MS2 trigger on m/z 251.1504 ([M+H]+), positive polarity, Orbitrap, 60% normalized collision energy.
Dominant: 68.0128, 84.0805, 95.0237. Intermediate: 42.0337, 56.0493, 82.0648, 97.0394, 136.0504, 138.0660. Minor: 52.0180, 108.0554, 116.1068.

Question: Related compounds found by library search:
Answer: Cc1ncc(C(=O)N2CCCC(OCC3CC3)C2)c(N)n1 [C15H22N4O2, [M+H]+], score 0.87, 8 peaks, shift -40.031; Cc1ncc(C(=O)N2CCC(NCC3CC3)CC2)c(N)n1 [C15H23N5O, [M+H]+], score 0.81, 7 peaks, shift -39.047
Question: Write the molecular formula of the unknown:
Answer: C12H18N4O2
Question: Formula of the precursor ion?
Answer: C12H19N4O2+
Question: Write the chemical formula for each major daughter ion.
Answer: 138.0660 C6H8N3O+; 136.0504 C6H6N3O+; 84.0805 C5H10N+; 68.0128 C3H2NO+; 56.0493 C3H6N+
Question: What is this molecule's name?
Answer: 5-(3-methoxypiperidine-1-carbonyl)-2-methylpyrimidin-4-amine
Question: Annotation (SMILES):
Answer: COC1CCCN(C(=O)c2cnc(C)nc2N)C1
